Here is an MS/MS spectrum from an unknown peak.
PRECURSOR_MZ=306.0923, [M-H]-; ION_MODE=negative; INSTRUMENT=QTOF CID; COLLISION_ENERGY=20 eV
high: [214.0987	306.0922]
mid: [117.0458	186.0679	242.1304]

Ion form [M-H]-; neutral M computed as 306.0923 + 1.0073 = 307.0996.
Candidate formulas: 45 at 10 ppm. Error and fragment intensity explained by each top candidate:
C14H17N3O3S +1.7 ppm, 100%
C11H18FN3O4S -2.0 ppm, 100%
C12H22NO4PS -3.7 ppm, 100%
Tie-break: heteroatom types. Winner C14H17N3O3S (+1.7 ppm, RDBE 8); runner-up C11H18FN3O4S needs more element kinds.
My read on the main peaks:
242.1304 C14H16N3O-, loss of sulfur dioxide (O2S)
214.0987 C12H12N3O-, loss of C2H4O2S
186.0679 C10H8N3O-, loss of C4H8O2S
117.0458 C7H5N2-, loss of C7H11NO3S
For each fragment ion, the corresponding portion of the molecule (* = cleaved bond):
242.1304 *CCN(CC(*)(C)C)C(=O)c1n[nH]c2ccccc12
214.0987 *N(CC(*)(C)C)C(=O)c1n[nH]c2ccccc12
117.0458 *c1n[nH]c2ccccc12
Note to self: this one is CC1(C)CN(C(=O)c2n[nH]c3ccccc23)CCS1(=O)=O, C14H17N3O3S.
